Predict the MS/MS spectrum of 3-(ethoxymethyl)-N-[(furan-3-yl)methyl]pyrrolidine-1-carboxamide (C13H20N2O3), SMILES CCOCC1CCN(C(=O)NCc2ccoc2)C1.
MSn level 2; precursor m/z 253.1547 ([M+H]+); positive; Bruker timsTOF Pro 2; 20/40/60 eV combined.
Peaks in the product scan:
81.034|30% C5H5O+
82.066|3% C5H8N+
84.082|49% C5H10N+
110.061|3% C6H8NO+
112.076|12% C6H10NO+
128.071|6% C6H10NO2+
128.107|4% C7H14NO+
130.123|100% C7H16NO+
156.102|45% C8H14NO2+
171.113|2% C8H15N2O2+
253.155|12% C13H21N2O3+
Collision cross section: 158.7
